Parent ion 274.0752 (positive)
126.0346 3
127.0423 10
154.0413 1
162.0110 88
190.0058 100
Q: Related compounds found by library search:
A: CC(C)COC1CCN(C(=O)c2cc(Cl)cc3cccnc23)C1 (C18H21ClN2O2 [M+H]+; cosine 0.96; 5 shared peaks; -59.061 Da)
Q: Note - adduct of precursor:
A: [M+H]+
Q: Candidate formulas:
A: C11H13ClFN3O2 (-0.4 ppm), C9H9F2N5O3 (+2.1 ppm), C7H11F4N5S (+2.9 ppm), C14H12ClN3O (+3.8 ppm), C17H8FN3 (-8.4 ppm); 31 CHNOPSFCl formulas within 10 ppm
Q: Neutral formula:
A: C14H12ClN3O
Q: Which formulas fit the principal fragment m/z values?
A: 190.0058 C10H5ClNO+; 162.0110 C9H5ClN+; 127.0423 C9H5N+
Q: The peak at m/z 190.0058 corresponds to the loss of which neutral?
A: C4H8N2
Q: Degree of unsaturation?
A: 10
Q: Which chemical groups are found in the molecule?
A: amide; nitrile; benzene ring; pyridine; aryl chloride
Q: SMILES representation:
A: CN(CCC#N)C(=O)c1cc(Cl)cc2cccnc12
Q: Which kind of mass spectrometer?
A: Bruker timsTOF Pro 2
Q: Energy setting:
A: 40 eV
